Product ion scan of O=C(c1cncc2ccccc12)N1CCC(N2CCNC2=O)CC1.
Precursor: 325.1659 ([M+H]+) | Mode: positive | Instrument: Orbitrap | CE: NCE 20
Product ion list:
Small: [82.0650, 239.1181]
Medium: [152.1181]
Large: [156.0443, 325.1660]
